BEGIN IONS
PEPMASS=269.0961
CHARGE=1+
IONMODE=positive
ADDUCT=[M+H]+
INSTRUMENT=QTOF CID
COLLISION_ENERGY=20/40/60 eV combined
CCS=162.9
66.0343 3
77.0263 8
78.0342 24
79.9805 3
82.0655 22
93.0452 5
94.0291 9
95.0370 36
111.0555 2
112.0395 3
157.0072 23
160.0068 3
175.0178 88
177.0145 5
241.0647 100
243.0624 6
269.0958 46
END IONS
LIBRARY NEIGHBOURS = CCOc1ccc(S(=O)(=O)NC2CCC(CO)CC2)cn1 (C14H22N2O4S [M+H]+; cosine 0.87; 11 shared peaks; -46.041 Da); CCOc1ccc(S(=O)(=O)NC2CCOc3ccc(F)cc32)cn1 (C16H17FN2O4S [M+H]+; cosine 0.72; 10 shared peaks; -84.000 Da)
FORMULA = C12H16N2O3S
RDBE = 6
SMILES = CCOc1ccc(S(=O)(=O)NC2CC=CC2)cn1
NAME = N-(cyclopent-3-en-1-yl)-6-ethoxypyridine-3-sulfonamide
